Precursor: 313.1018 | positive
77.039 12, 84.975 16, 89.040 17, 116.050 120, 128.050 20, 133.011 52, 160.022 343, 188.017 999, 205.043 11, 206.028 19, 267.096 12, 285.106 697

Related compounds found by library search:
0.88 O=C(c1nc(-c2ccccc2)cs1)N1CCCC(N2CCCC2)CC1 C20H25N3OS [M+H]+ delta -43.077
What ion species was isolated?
[M+H-NH3]+
Provide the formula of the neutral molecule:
C17H19N3O2S
What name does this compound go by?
N-(1-carbamoylcyclohexyl)-2-phenyl-1,3-thiazole-4-carboxamide
Structure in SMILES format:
NC(=O)C1(NC(=O)c2csc(-c3ccccc3)n2)CCCCC1
Instrument:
Bruker timsTOF Pro 2
CE:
20/40/60 eV combined
CCS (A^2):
177.5
